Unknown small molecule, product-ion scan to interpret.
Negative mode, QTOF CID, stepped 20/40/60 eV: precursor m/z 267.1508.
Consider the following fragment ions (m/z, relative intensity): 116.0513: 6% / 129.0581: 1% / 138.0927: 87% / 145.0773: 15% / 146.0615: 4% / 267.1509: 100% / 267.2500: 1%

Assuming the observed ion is [M-H]-, M is 267.1508 + 1.0073 = 268.1581 Da.
Within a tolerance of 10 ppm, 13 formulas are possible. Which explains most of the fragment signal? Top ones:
C17H20N2O +1.9 ppm, 94%
C14H21FN2O2 -2.3 ppm, 94%
C7H18F2N8O +3.4 ppm, 94%
C10H17FN8 +7.7 ppm, 13%
Fragment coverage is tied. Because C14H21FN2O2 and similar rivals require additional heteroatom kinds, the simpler C17H20N2O is chosen (+1.9 ppm; RDBE 9).
Main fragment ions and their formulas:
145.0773 C9H9N2-, loss of C8H10O
138.0927 C8H12NO-, loss of C9H7N
116.0513 C8H6N-, loss of C9H13NO
Interpreted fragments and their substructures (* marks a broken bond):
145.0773 *NCc1cc2ccccc2[nH]1
138.0927 *NC(=O)C1CC2CCC1C2
116.0513 *c1cc2ccccc2[nH]1
Conclusion: N-[(1H-indol-2-yl)methyl]bicyclo[2.2.1]heptane-2-carboxamide, C17H20N2O, O=C(NCc1cc2ccccc2[nH]1)C1CC2CCC1C2.
